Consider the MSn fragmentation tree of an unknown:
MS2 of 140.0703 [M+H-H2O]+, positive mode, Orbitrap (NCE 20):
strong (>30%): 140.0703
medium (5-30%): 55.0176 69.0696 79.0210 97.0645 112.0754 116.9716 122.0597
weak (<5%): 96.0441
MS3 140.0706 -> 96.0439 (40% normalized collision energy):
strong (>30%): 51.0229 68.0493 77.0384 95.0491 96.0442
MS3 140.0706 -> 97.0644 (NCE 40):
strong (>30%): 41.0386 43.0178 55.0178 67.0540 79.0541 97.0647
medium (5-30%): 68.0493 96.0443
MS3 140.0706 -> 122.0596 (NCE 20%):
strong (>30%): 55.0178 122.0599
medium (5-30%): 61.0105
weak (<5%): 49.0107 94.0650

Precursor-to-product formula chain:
C7H10NO2+ -(C2H4O)-> C5H6NO+
C7H10NO2+ -(CHNO)-> C6H9O+
C7H10NO2+ -(H2O)-> C7H8NO+
FORMULA: C7H11NO3
SMILES: O=C(O)CCC1CCC(=O)N1
